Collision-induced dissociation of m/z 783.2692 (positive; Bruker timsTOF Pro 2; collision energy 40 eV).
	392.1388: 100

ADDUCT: [2M+H]+
NEUTRAL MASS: 391.1308
FORMULA: C20H17F4N3O
RDBE: 12
